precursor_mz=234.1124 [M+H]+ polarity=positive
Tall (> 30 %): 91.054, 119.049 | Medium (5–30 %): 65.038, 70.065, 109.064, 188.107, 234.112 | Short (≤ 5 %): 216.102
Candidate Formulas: C13H15NO3 (-0.3 ppm), C11H17F2NS (+0.6 ppm), C8H16ClN5O (+3.4 ppm), C7H16N5O2P (+4.1 ppm); 5 CHNOPSFCl formulas within 5 ppm
Formula: C13H15NO3
Diagnostic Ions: 70.065 = pyrrolinium (proline/pyrrolidine immonium)
Smiles: Cc1cccc(C(=O)N2CCCC2C(=O)O)c1
Instrument: Orbitrap ID-X
Collision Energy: NCE 15/20/60 merged
